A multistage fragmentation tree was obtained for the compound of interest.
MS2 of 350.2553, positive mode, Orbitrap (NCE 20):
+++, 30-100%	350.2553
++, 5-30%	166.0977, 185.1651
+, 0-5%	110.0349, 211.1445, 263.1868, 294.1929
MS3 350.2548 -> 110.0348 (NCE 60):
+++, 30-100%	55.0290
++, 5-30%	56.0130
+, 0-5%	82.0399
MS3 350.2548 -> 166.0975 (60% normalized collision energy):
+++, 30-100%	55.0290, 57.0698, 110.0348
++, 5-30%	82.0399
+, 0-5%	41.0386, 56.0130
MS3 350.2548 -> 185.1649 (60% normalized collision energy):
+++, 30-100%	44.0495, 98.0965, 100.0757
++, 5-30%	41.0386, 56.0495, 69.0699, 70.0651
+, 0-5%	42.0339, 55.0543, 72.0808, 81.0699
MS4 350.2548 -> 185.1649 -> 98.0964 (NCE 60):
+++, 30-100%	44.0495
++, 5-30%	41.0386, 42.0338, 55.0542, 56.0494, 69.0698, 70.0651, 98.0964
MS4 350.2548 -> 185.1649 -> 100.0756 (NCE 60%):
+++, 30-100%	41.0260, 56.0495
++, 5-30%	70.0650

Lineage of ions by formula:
C18H32N5O2+ -(C14H28N2O)-> C4H4N3O+
C18H32N5O2+ -(C10H20N2O)-> C8H12N3O+
C18H32N5O2+ -(C8H11N3O)-> C10H21N2O+ -(C4H9NO)-> C6H12N+
C18H32N5O2+ -(C8H11N3O)-> C10H21N2O+ -(C5H11N)-> C5H10NO+
{"adduct": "[M+H]+", "formula": "C18H31N5O2", "smiles": "CC(C)(C)n1cc(NC(=O)N2CCCC(CN3CCOCC3)C2)cn1", "name": "(3S)-N-(1-tert-butyl-1H-pyrazol-4-yl)-3-[(morpholin-4-yl)methyl]piperidine-1-carboxamide"}
